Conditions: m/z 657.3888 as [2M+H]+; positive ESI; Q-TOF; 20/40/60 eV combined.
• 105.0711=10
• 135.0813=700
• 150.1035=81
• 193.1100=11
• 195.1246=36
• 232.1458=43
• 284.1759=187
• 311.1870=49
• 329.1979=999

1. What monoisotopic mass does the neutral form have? 328.1899
2. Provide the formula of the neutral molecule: C18H24N4O2
3. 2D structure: COc1cc(CNC2CCCN(c3ccn(C)n3)C2=O)ccc1C
4. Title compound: 3-{[(3-methoxy-4-methylphenyl)methyl]amino}-1-(1-methyl-1H-pyrazol-3-yl)piperidin-2-one
